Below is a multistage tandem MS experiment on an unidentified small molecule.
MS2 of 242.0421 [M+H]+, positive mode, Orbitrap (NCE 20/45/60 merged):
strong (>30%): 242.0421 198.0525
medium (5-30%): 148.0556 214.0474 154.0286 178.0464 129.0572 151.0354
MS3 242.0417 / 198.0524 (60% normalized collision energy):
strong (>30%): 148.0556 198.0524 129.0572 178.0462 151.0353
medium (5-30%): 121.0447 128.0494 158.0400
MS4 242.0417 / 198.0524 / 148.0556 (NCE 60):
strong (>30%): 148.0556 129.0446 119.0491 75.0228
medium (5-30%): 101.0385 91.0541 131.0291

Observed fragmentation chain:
C11H7F3NO2+, minus CO2 gives C10H7F3N+, minus CF2 gives C9H7FN+
1. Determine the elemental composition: C11H6F3NO2
2. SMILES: O=C(O)c1cnc2ccccc2c1C(F)(F)F
